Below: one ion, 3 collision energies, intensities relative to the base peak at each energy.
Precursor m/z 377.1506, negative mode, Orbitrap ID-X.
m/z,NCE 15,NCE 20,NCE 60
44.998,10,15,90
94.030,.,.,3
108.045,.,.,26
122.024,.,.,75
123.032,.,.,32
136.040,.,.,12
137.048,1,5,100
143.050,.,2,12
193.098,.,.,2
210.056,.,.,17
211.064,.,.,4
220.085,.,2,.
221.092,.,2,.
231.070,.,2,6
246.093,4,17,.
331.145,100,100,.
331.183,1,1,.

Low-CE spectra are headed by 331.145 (C18H20FN2O3-); high-CE spectra are headed by 137.048 (C7H7NO2-).
1. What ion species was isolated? [M+HCOO]-
2. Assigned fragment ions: 331.145 C18H20FN2O3-; 210.056 C13H8NO2-; 137.048 C7H7NO2-; 136.040 C7H6NO2-; 123.032 C6H5NO2-; 122.024 C6H4NO2-; 108.045 C6H6NO-
3. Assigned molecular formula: C18H21FN2O3
4. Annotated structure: Cc1cc(=O)c(OCc2ccccc2F)cn1CC(=O)NC(C)C
